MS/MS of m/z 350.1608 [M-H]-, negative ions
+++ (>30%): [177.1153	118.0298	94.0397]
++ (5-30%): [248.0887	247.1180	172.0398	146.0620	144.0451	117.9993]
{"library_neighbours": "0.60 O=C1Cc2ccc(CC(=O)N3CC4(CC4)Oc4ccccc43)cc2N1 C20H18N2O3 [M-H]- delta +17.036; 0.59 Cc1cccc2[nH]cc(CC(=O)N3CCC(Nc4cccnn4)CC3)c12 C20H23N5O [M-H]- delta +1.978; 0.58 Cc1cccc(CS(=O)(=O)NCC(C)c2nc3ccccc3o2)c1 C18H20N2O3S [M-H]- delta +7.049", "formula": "C19H21N5O2", "fragments": "177.1153 C9H13N4-, 172.0398 C10H6NO2-, 146.0620 C9H8NO-, 118.0298 C7H4NO-, 94.0397 C4H4N3-", "name": "2-[(1-oxo-1-{4-[(pyridazin-3-yl)amino]piperidin-1-yl}propan-2-yl)oxy]benzonitrile", "smiles": "CC(Oc1ccccc1C#N)C(=O)N1CCC(Nc2cccnn2)CC1", "instrument": "Bruker timsTOF Pro 2", "collision_energy": "20/40/60 eV combined"}
